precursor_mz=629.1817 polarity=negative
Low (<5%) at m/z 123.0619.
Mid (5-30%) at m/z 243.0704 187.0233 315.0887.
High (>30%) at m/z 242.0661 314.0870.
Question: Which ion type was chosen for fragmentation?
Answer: [2M-H]-
Question: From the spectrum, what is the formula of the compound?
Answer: C14H18FNO4S
Question: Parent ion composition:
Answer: C28H35F2N2O8S2-
Question: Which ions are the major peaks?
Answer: 314.0870 C14H17FNO4S-, 242.0661 C11H13FNO2S-, 187.0233 C8H8FO2S-
Question: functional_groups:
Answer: carboxylic acid; sulfonamide; benzene ring; aryl fluoride
Question: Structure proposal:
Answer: Cc1cc(F)cc(C)c1S(=O)(=O)N(CCC(=O)O)C1CC1
Question: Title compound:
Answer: 3-(N-cyclopropyl-4-fluoro-2,6-dimethylbenzenesulfonamido)propanoic acid
Question: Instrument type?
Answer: Bruker timsTOF Pro 2
Question: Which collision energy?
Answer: 20/40/60 eV combined
Question: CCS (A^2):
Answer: 231.1
